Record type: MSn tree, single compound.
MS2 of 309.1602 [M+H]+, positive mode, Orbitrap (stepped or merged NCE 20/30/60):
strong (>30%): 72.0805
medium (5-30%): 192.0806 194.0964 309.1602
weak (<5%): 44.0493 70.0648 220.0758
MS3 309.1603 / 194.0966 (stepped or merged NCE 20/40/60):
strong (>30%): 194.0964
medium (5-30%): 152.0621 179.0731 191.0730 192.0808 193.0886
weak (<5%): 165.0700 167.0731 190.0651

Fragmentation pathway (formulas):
C19H21N2O2+, minus C5H9NO2 gives C14H12N+
Give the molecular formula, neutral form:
C19H20N2O2
Propose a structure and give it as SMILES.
C1(C(=O)OCCN(C)C)c2ccccc2C=Cc2ncccc21
